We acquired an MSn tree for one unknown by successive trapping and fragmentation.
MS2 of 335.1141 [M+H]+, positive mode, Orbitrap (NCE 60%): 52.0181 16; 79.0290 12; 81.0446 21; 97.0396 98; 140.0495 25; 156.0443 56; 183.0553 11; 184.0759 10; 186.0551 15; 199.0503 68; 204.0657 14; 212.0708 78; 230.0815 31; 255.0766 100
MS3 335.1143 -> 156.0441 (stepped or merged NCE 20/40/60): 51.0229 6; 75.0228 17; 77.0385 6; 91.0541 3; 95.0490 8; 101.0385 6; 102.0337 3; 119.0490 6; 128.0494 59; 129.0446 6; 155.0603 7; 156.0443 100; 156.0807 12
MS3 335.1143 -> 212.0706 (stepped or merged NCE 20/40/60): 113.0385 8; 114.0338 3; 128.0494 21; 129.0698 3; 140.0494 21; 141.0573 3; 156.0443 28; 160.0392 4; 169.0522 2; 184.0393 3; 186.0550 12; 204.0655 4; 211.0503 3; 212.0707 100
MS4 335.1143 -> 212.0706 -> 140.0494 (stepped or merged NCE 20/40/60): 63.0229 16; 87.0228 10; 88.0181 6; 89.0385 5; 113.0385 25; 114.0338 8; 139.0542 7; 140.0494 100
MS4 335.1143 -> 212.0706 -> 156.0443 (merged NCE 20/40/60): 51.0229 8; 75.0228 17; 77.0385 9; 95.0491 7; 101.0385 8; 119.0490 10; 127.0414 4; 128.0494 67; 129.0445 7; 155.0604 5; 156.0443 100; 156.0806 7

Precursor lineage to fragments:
C18H15N4O3+ -(C8H9N3O2)-> C10H6NO+
C18H15N4O3+ -(C5H5N3O)-> C13H10NO2+ -(C3H4O2)-> C10H6N+
C18H15N4O3+ -(C5H5N3O)-> C13H10NO2+ -(C3H4O)-> C10H6NO+
{"formula": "C18H14N4O3", "smiles": "c1(C(=O)Nc2cccc(-c3ccc4c(c3)OCCO4)n2)cnccn1"}
